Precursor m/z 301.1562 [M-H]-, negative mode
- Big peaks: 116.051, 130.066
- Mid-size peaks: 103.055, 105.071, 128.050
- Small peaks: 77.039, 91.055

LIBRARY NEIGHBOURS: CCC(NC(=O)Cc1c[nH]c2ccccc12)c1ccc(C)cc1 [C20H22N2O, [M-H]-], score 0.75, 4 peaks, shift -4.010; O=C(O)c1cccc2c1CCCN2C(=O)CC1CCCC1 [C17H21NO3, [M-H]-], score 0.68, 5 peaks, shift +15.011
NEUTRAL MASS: 302.1630
CANDIDATE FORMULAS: C9H24ClFN6O2 (+0.5 ppm), C8H24FN6O3P (+1.1 ppm), C17H22N2O3 (+1.4 ppm), C14H23FN2O4 (-2.3 ppm), C17H22F4 (-7.6 ppm); 21 CHNOPSFCl formulas within 10 ppm
FORMULA: C17H22N2O3
SMILES: CC1(C(=O)O)CCCN(C(=O)N2CCc3ccccc3C2)C1
INSTRUMENT: Bruker timsTOF Pro 2
COLLISION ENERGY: 60 eV
CCS: 174.8
